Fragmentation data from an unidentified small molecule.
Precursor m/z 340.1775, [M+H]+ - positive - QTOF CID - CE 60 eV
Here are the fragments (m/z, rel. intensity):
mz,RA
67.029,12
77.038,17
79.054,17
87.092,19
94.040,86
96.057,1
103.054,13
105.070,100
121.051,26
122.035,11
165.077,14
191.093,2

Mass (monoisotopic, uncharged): 339.1695. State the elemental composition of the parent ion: C18H22N5O2+. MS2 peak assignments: 121.051 C5H5N4+; 105.070 C8H9+; 94.040 C4H4N3+. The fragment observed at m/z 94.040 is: C4H4N3+. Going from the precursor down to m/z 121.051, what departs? C13H17NO2. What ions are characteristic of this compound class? 77.038 = phenyl. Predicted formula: C18H21N5O2. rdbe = 11. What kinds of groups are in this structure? amide, aniline nitrogen, benzene ring, piperazine. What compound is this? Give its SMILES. Cc1ccc(CC(=O)N2CCN(C(=O)c3nccnc3N)CC2)cc1.
